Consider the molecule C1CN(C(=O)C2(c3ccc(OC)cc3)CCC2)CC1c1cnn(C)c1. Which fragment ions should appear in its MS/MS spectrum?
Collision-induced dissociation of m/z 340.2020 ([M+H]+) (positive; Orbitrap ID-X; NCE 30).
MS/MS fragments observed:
mass/charge|abundance|assignment
340.2027|16|C20H26N3O2+
312.1719|21|C18H22N3O2+
284.1770|16|C17H22N3O+
272.1158|20|
189.0913|42|C12H13O2+
161.0961|92|C11H13O+
147.0804|100|C10H11O+
133.0646|32|C9H9O+
